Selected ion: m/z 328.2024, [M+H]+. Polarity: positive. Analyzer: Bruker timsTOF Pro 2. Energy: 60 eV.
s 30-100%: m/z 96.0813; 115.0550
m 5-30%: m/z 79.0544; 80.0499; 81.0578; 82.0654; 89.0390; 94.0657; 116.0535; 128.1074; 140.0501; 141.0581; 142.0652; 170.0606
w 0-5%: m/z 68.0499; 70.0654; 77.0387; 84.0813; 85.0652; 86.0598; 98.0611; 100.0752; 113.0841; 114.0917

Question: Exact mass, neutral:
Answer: 327.1947
Question: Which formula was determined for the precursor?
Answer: C19H26N3O2+
Question: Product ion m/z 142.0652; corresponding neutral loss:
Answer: C9H18N2O2
Question: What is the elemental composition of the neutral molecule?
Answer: C19H25N3O2
Question: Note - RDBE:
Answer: 9
Question: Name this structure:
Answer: 4-(1-cyanocyclopropyl)-N-{[(2S,4S)-4-methoxy-1-methylpyrrolidin-2-yl]methyl}-N-methylbenzamide
Question: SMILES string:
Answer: COC1CC(CN(C)C(=O)c2ccc(C3(C#N)CC3)cc2)N(C)C1
